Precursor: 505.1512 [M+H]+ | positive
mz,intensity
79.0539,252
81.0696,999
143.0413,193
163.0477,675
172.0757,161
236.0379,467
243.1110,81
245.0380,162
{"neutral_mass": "504.1443", "formula": "C24H23F3N4O3S", "fragments": "245.0380 C12H9N2O2S+, 243.1110 C12H14F3N2+, 163.0477 C6H6F3N2+, 143.0413 C6H5F2N2+, 81.0696 C6H9+, 79.0539 C6H7+", "name": "CCR6 inhibitor 1", "smiles": "NC(=O)c1cc(-c2ccc(S(=O)(=O)C3CCC(Nc4ccc(C(F)(F)F)cn4)CC3)cc2)ccn1", "instrument": "Orbitrap ID-X", "collision_energy": "NCE 60"}
